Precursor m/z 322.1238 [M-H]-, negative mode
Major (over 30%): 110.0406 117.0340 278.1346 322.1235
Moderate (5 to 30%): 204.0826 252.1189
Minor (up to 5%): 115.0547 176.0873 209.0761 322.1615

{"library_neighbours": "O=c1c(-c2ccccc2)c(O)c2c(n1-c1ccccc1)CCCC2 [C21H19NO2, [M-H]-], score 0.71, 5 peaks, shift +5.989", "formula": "C20H18FNO2", "smiles": "CC(C)c1cc(O)c(-c2ccccc2)c(=O)n1-c1ccc(F)cc1", "instrument": "Orbitrap ID-X", "collision_energy": "merged NCE 20/45/60"}
